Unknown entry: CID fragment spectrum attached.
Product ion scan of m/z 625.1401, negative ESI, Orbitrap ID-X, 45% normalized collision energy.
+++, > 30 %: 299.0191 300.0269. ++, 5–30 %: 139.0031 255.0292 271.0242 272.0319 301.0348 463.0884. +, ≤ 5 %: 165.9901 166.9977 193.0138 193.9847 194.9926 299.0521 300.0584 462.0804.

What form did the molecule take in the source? [M-H]-. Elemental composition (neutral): C27H30O17. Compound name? Linocinamarin. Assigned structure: O=c1c(OC2OC(CO)C(O)C(O)C2O)c(-c2ccc(O)cc2)oc2c(OC3OC(CO)C(O)C(O)C3O)c(O)cc(O)c12.
